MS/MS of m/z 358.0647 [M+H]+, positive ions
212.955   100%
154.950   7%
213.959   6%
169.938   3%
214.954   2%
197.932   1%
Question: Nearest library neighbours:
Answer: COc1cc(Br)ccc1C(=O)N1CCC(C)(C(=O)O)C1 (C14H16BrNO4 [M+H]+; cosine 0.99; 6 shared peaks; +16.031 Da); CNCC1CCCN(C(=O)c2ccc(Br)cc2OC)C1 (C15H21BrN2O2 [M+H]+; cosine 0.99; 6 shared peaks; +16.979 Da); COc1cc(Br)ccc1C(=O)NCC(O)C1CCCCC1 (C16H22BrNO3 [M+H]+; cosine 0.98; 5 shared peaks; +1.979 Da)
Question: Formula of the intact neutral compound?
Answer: C15H20BrNO4
Question: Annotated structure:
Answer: COc1cc(Br)ccc1C(=O)N1CCC(OCCO)CC1
Question: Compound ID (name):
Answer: 2-{[1-(4-bromo-2-methoxybenzoyl)piperidin-4-yl]oxy}ethan-1-ol
Question: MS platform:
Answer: Bruker timsTOF Pro 2
Question: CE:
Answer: 40 eV
Question: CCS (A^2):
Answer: 176.0
